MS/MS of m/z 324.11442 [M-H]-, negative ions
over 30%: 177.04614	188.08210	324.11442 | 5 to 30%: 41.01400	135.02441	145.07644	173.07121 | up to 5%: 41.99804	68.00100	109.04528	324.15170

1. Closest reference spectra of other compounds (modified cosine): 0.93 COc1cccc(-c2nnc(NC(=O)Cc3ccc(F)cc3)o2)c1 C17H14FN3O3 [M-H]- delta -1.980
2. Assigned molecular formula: C18H16FN3O2
3. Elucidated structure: Cc1ccc(C)c(-c2nnc(NC(=O)Cc3ccc(F)cc3)o2)c1
4. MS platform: Orbitrap ID-X
5. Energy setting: NCE 20/30/60 merged
